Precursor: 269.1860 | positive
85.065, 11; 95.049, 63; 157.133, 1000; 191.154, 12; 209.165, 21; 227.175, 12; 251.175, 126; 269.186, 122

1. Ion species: [M+H]+
2. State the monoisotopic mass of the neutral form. 268.1787
3. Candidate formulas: C14H24N2O3 (+0.1 ppm), C12H26F2N2S (+0.9 ppm), C7H24N8OS (-2.4 ppm), C9H25ClN6O (+3.3 ppm), C8H25N6O2P (+4.0 ppm); 6 CHNOPSFCl formulas within 5 ppm
4. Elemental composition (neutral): C14H24N2O3
5. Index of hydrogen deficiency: 4
6. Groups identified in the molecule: amide; alcohol; pyrrolidine
7. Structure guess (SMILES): CC(=O)N1CCC(CN(C)C(=O)C2(O)CCCC2)C1
8. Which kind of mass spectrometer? Orbitrap ID-X
9. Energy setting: 20% (normalized)
